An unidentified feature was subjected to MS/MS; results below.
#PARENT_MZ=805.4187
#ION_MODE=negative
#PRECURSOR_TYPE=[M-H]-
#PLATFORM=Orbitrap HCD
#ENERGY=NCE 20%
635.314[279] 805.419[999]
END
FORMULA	C42H56F2N8O6
GROUPS	amide, alcohol, secondary amine, benzene ring, indole, pyrrolidine, aryl fluoride
NAME	Birinapant
SMILES	CCC(NC(=O)C(C)NC)C(=O)N1CC(O)CC1Cc1c(-c2[nH]c3cc(F)ccc3c2CC2CC(O)CN2C(=O)C(CC)NC(=O)C(C)NC)[nH]c2cc(F)ccc12
